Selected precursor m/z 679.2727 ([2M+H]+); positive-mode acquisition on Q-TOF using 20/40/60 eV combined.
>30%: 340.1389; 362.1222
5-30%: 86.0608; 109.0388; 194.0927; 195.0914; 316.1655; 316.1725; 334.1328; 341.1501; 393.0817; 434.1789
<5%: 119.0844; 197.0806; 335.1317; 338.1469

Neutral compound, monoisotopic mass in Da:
339.1331
Formula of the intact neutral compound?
C17H17N5O3
MS2 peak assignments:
340.1389 C17H18N5O3+, 194.0927 C9H12N3O2+, 109.0388 C5H5N2O+, 86.0608 C4H8NO+
What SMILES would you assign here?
Cc1cc(C(=O)N2CCOCC2c2noc(-c3ccccc3)n2)[nH]n1
